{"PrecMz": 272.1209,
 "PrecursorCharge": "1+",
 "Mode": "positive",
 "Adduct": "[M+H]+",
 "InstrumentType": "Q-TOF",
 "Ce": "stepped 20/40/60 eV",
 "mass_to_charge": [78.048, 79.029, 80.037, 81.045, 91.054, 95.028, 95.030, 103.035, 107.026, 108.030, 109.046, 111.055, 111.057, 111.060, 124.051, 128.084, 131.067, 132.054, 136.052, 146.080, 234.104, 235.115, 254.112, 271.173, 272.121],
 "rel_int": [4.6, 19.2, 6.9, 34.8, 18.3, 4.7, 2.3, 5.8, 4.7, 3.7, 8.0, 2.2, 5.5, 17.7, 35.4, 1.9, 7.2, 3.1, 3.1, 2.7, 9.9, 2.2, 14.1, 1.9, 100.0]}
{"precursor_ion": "C12H16F2N3O2+", "formula": "C12H15F2N3O2", "rdbe": "6", "smiles": "O=C(NCC1(O)CCC(F)(F)CC1)c1cnccn1"}
